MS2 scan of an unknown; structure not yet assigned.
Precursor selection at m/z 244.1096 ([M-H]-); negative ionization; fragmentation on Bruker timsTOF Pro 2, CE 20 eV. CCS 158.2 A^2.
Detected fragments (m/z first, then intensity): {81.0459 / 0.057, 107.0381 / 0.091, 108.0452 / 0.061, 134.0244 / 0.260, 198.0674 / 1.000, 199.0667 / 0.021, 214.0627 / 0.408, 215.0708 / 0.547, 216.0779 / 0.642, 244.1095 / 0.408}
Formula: C13H15N3O2
Smiles: CCOc1ccccc1NC(=O)c1cc(C)n[nH]1
